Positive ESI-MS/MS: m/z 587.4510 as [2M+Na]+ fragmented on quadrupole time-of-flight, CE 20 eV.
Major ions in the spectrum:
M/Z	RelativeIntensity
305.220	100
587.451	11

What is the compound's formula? C16H30N2O2
Fragmentation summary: 305.220 C16H30N2NaO2+
